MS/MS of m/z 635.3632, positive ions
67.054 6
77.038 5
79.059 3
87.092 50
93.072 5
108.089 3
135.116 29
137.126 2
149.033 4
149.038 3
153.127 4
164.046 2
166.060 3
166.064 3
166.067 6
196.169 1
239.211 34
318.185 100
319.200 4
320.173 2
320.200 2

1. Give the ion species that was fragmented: [2M+H]+
2. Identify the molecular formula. C14H27N3O3S
3. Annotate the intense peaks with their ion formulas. 318.185 C14H28N3O3S+, 239.211 C14H27N2O+, 87.092 C4H11N2+
4. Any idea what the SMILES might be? NS(=O)(=O)N1CCN(C(=O)CCCC2CCCCC2)CC1
5. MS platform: Bruker timsTOF Pro 2
6. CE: 20/40/60 eV combined
7. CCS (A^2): 262.1
